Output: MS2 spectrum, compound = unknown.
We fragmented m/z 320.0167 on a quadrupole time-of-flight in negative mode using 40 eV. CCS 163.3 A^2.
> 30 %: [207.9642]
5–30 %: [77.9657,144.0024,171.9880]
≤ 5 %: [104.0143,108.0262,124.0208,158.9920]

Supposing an [M-H]- ion, M works out to 320.0167 + 1.0073 = 321.0240 Da.
Taking C12H13ClFNO4S from the 85 candidates at 10 ppm (+0.6 ppm error, RDBE 6).
Reading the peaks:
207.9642 C6H4ClFNO2S-, loss of C6H8O2
171.9880 C6H3FNO2S-, loss of C6H9ClO2
77.9657 NO2S-, loss of C12H12ClFO2
Here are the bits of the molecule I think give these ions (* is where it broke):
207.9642 *NS(=O)(=O)c1ccc(F)cc1Cl
171.9880 *NS(=O)(=O)c1ccc(F)cc1*
77.9657 *NS(*)(=O)=O
Verdict: rac-(1R,3S)-3-(2-chloro-4-fluorobenzenesulfonamido)cyclopentane-1-carboxylic acid, formula C12H13ClFNO4S, SMILES O=C(O)C1CCC(NS(=O)(=O)c2ccc(F)cc2Cl)C1.
